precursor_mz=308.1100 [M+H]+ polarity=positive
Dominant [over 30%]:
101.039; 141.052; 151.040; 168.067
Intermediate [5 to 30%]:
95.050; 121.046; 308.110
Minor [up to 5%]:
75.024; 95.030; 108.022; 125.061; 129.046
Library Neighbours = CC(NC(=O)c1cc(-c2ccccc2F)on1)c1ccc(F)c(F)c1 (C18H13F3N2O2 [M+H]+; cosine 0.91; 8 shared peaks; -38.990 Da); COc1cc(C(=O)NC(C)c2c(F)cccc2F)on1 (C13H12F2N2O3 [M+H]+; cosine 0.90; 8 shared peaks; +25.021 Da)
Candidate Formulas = C9H21ClF2N3O2P (-0.2 ppm), C16H15F2NO3 (+2.4 ppm), C7H20F2N5O2PS (-5.3 ppm); 41 CHNOPSFCl formulas within 10 ppm
Formula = C16H15F2NO3
Fragments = 168.067 C8H10NO3+; 151.040 C8H7O3+; 141.052 C8H7F2+
Groups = amide; phenol; methoxy; benzene ring; aryl fluoride
Smiles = COc1ccc(C(=O)NC(C)c2ccc(F)cc2F)c(O)c1
Instrument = Bruker timsTOF Pro 2
Collision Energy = 20/40/60 eV combined
Ccs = 169.7
